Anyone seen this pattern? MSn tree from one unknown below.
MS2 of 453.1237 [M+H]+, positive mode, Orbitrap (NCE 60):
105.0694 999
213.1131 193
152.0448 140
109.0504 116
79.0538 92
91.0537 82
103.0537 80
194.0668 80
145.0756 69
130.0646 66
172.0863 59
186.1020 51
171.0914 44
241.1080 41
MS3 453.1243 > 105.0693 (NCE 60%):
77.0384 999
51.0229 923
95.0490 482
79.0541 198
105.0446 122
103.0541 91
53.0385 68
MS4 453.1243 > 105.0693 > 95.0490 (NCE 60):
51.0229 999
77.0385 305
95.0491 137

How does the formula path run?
C22H19ClFN6O2+ -(C14H10ClFN6O2)-> C8H9+
Q: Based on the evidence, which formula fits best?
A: C22H18ClFN6O2
Q: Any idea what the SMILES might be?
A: Cn1c(=O)c2c(n(C)c1=O)n1c(-c3c(F)cccc3Cl)nnc1n2CCc1ccccc1
